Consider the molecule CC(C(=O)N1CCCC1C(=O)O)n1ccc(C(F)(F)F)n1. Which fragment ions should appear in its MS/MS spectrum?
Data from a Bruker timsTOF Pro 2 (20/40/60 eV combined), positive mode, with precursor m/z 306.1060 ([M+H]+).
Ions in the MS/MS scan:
> 30 %:
143.042 [C6H5F2N2+], 163.048 [C6H6F3N2+], 260.101 [C11H13F3N3O+]
5–30 %:
70.066 [C4H8N+], 117.027, 123.036, 142.087 [C7H12NO2+]
≤ 5 %:
96.081 [C6H10N+]
